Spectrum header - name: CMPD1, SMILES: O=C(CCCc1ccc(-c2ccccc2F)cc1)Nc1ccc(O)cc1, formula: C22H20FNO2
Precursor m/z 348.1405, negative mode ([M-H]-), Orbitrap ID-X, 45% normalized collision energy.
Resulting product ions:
strong (>30%): 107.037 [C6H5NO-] 108.045 [C6H6NO-]
medium (5-30%): 286.123 348.139 [C22H19FNO2-]
weak (<5%): 134.025 [C7H4NO2-] 328.133 [C22H18NO2-]
